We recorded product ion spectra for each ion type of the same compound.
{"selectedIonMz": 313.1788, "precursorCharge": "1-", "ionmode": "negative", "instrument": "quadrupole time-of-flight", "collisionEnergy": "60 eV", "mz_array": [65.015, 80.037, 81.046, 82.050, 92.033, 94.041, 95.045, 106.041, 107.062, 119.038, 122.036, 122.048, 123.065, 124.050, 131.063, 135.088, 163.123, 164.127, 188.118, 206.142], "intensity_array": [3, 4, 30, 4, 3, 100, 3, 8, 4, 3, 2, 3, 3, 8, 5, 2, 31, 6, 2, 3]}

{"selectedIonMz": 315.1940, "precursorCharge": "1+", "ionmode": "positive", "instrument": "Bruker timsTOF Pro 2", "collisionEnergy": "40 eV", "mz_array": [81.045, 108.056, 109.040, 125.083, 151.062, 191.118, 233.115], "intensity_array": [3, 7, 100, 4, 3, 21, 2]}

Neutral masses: 314.1861 from 313.1788 as [M-H]-; 314.1867 from 315.1940 as [M+H]+.
Best-fit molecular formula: C16H22N6O
What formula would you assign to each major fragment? from the [M-H]- precursor, 131.063 C8H7N2-; 106.041 C5H4N3-; 94.041 C4H4N3-; 81.046 C4H5N2-; 80.037 C4H4N2-
Give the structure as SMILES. Cc1c(C(=O)NCc2cncnc2N)cnn1C1CCCCC1
